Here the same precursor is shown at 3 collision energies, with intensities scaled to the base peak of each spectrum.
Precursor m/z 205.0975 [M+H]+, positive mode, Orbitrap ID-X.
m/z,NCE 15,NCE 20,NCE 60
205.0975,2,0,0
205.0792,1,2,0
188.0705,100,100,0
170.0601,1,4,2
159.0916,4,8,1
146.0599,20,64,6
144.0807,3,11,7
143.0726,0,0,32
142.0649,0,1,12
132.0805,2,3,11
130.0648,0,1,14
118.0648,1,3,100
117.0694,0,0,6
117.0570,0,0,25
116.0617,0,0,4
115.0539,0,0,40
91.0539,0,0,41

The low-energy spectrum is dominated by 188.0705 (C11H10NO2+), the high-energy spectrum by 118.0648 (C8H8N+).
- MS2 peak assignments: 188.0705 C11H10NO2+; 144.0807 C10H10N+; 143.0726 C10H9N+; 142.0649 C10H8N+; 132.0805 C9H10N+; 130.0648 C9H8N+; 118.0648 C8H8N+; 117.0570 C8H7N+
- Chemical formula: C11H12N2O2
- State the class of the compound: Indolyl carboxylic acids and derivatives
- SMILES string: NC(Cc1c[nH]c2ccccc12)C(=O)O
- Give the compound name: L-tryptophan
